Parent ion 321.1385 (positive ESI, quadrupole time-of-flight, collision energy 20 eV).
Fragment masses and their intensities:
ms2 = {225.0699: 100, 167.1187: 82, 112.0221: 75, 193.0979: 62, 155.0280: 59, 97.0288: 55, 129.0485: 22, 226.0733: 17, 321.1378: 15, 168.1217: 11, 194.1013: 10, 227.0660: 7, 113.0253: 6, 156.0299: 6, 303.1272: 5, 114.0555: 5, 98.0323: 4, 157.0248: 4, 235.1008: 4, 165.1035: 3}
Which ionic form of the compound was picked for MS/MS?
[M+H]+
What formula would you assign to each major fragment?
225.0699 C10H13N2O2S+; 193.0979 C10H13N2O2+; 167.1187 C9H15N2O+; 155.0280 C6H7N2OS+; 112.0221 C5H6NS+
From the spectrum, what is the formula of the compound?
C15H20N4O2S
From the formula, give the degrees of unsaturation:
8
Putative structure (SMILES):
CCn1cc(C2OCCC2C(=O)NC(C)c2nccs2)cn1
